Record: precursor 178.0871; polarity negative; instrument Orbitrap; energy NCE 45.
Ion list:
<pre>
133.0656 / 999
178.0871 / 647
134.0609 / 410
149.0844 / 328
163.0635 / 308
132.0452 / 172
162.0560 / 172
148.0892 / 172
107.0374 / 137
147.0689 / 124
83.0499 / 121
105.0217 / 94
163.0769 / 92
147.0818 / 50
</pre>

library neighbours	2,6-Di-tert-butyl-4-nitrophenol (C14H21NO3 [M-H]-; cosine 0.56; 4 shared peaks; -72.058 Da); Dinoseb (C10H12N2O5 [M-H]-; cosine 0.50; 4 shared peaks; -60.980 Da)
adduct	[M-H]-
formula	C10H13NO2
class	Prenol lipids / Monoterpenoids
smiles	Cc1cc(O)c(C(C)C)cc1N=O
name	2-Isopropyl-5-methyl-4-nitrosophenol
